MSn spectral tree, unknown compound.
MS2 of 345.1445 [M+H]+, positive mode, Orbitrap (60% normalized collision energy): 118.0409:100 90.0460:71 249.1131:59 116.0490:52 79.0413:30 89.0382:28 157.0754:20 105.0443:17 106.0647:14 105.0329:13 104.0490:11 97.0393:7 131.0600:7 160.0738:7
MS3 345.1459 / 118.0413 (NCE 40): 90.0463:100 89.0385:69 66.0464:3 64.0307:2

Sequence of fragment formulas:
C19H17N6O+, minus C11H11N6 gives C8H6O+
1. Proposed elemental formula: C19H16N6O
2. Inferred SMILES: O=C(Nc1cc(-c2ccncc2)[nH]n1)c1ccc(Cn2cccn2)cc1
